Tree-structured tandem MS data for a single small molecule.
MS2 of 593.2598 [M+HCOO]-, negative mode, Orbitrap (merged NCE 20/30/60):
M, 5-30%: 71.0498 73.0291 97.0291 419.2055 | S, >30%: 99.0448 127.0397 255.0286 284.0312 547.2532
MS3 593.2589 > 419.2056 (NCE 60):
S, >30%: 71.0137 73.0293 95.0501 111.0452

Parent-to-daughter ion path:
C30H41O12- -(C7H10O5)-> C23H31O7-
Formula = C29H40O10
Smiles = CC1CC(O)C2(O)OC3CC4(C=O)C(CCC5C4CCC4(C)C(O)(C6=CC(=O)OC6)CCC54O)CC3OC2O1
